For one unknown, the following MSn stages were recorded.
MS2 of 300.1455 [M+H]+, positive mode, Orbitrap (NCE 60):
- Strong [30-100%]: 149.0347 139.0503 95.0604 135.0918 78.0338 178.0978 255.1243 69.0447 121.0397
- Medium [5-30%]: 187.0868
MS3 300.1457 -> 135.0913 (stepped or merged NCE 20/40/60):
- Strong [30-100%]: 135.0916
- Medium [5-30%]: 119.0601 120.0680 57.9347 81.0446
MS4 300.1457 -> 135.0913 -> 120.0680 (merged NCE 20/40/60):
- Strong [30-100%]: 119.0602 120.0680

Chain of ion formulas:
C15H18N5O2+ -(C7H7N3O2)-> C8H11N2+ -(CH3)-> C7H8N2+
- What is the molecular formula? C15H17N5O2
- Compound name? 5-[3-(1H-imidazol-2-yl)piperidine-1-carbonyl]pyridine-2-carboxamide
- Structure, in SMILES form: NC(=O)c1ccc(C(=O)N2CCCC(c3ncc[nH]3)C2)cn1
